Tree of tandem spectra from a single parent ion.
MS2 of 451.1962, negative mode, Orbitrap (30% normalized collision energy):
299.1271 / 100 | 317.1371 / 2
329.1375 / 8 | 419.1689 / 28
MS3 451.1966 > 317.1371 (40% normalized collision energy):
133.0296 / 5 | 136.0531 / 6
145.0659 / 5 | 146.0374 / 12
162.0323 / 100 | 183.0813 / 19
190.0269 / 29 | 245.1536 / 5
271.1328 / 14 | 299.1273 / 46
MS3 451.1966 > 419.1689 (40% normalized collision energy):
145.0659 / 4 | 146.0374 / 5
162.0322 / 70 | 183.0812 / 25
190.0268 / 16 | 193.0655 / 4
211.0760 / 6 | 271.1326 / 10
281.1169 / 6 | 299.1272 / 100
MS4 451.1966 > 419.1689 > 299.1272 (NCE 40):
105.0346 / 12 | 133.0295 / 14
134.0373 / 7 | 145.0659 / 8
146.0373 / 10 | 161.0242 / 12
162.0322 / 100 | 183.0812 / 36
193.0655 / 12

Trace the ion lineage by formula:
C23H31O9- -(C5H10O4)-> C18H21O5-
C23H31O9- -(CH4O)-> C22H27O8- -(C4H8O4)-> C18H19O4-
Q: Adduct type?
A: [M-H]-
Q: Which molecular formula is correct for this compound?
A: C23H32O9
Q: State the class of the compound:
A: Carbohydrates and carbohydrate conjugates
Q: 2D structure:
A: CCCC=CC=CCCc1cc(O)c(C2OC(CO)C(O)C(O)C2O)c(O)c1C(=O)OC
